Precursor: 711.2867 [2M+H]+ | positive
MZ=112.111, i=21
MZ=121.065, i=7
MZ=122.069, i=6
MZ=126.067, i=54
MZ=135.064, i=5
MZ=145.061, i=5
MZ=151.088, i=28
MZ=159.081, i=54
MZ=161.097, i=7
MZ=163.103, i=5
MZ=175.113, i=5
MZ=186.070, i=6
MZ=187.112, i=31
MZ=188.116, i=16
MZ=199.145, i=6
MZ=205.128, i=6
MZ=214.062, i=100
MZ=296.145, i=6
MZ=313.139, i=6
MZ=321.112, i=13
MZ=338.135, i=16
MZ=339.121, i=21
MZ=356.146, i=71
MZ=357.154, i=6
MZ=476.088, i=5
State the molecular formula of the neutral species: C16H17N7O3
Top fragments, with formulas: 356.146 C16H18N7O3+; 339.121 C16H15N6O3+; 214.062 C11H8N3O2+; 126.067 C5H8N3O+
Identify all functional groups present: amide; benzene ring; pyrazole
Candidate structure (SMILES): NC(=O)c1cc(C(=O)NCCCc2nc(=O)[nH][nH]2)nn1-c1ccccc1
Best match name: N3-[3-(5-oxo-2,5-dihydro-1H-1,2,4-triazol-3-yl)propyl]-1-phenyl-1H-pyrazole-3,5-dicarboxamide
Instrument: Bruker timsTOF Pro 2
Collision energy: 60 eV
Collision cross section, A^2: 257.8
